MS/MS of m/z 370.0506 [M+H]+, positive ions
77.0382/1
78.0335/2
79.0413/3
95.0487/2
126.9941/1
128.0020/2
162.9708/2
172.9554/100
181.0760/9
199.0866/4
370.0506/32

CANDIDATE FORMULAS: C9H11Cl2F2N9O (+0.4 ppm), C19H13Cl2N3O (-0.7 ppm), C14H10ClF2N5O3 (-1.9 ppm), C15H5F2N7O3 (+3.1 ppm); 77 CHNOPSFCl formulas within 5 ppm
FORMULA: C19H13Cl2N3O
SMILES: c1(Cl)ccc(C(=O)NN=C(c2ccccc2)c2cccnc2)c(Cl)c1
INSTRUMENT: Orbitrap ID-X
COLLISION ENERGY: merged NCE 20/30/60
